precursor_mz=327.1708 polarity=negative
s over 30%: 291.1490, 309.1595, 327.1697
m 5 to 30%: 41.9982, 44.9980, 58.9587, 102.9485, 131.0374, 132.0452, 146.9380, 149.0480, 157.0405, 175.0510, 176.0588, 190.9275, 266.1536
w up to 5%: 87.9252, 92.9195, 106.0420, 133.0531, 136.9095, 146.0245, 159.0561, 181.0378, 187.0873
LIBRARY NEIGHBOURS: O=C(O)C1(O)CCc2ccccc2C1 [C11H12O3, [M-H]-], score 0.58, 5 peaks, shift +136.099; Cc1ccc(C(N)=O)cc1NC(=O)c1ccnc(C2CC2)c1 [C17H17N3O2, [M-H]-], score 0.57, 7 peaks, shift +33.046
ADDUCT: [M-H]-
FORMULA: C19H24N2O3
PRECURSOR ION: C19H23N2O3-
FRAGMENTS: 309.1595 C19H21N2O2-; 291.1490 C19H19N2O-; 175.0510 C9H7N2O2-
RDBE: 9
CLASS: Benzenoids > Benzene and substituted derivatives > Benzoic acids and derivatives
SMILES: NC(=O)c1cc(C(O)CNC(C)CCc2ccccc2)ccc1O
NAME: labetalol
INSTRUMENT: Orbitrap ID-X, MSn scans merged into one pseudo-MS2
COLLISION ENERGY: stepped or merged NCE 20/30/40/60
